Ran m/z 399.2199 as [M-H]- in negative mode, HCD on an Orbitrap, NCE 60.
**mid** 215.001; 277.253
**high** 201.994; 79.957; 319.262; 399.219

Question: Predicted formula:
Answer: C21H36O5S
Question: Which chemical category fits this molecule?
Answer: Organic sulfuric acids and derivatives / Arylsulfates
Question: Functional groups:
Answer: phenol, sulfate ester, benzene ring, long alkyl chain
Question: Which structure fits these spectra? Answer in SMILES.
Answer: C(CCCCCCCCCCCc1cc(O)cc(OS(=O)(=O)O)c1)C(C)C
Question: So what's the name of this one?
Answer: Panosialin wA
Question: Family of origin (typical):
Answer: Streptomycetaceae
